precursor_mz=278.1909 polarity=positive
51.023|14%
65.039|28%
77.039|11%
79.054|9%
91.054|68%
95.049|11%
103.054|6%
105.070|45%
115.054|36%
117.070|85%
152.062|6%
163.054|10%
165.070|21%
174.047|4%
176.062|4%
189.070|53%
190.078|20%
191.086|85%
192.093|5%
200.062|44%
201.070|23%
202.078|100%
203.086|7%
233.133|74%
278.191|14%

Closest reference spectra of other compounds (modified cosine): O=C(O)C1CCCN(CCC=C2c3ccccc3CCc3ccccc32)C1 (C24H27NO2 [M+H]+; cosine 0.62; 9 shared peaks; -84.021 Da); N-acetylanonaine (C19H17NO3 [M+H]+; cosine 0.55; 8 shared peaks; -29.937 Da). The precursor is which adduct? [M+H]+. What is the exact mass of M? 277.1830. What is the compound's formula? C20H23N. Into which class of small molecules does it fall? Dibenzocycloheptenes. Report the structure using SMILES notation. CN(C)CCC=C1c2ccccc2CCc2ccccc21. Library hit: amitriptyline. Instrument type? Orbitrap ID-X, MSn scans merged into one pseudo-MS2. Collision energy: NCE 20/30/40/60 merged.
